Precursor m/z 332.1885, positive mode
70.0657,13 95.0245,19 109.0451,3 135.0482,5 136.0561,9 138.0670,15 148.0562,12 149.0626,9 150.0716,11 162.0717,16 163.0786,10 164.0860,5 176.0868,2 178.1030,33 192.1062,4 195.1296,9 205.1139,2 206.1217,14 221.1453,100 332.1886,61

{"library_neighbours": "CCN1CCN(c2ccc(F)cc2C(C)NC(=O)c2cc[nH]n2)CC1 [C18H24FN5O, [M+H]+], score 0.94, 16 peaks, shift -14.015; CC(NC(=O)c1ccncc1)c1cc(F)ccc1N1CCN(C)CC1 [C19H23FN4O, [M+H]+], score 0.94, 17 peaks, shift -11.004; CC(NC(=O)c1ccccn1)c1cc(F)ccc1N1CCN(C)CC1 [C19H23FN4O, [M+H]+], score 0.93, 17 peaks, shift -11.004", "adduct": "[M+H]+", "formula": "C17H22FN5O", "fragments": "221.1453 C13H18FN2+; 178.1030 C11H13FN+; 95.0245 C4H3N2O+", "smiles": "C(C)(NC(=O)c1cc[nH]n1)c1cc(F)ccc1N1CCN(C)CC1", "instrument": "Bruker timsTOF Pro 2", "collision_energy": "20/40/60 eV combined", "ccs": "176.8"}
